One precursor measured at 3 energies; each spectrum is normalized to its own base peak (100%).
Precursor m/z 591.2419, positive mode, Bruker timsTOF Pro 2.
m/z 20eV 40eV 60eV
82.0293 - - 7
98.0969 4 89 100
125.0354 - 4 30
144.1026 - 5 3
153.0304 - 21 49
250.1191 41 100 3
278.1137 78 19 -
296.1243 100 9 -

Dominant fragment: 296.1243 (C13H18N3O5+) at low energy, 98.0969 (C6H12N+) at high energy.
ADDUCT: [2M+H]+
FORMULA: C13H17N3O5
SMILES: O=C(Cn1ccc(=O)[nH]c1=O)NC1(C(=O)O)CCCCC1
